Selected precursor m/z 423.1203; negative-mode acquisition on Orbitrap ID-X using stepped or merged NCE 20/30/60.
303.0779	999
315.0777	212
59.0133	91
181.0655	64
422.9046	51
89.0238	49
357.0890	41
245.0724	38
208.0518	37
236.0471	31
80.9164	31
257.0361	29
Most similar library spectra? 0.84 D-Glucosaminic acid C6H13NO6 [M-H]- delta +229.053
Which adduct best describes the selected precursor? [M-H]-
Which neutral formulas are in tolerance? C22H20N2O7 (+1.2 ppm), C14H21F5N2O7 (+1.6 ppm), C14H30ClO10P (+2.5 ppm), C21H25ClO7 (-3.1 ppm); 120 CHNOPSFCl formulas within 5 ppm
Anyone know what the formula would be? C21H25ClO7
What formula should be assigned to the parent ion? C21H24ClO7-
Class-specific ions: 59.0133 = acetate or sugar cross-ring ion
Annotated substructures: alcohol; benzene ring; aryl chloride
Proposed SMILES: CCOc1ccc(Cc2cc(C3(O)OC(CO)C(O)C(O)C3O)ccc2Cl)cc1
What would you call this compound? Dapagliflozin impurity
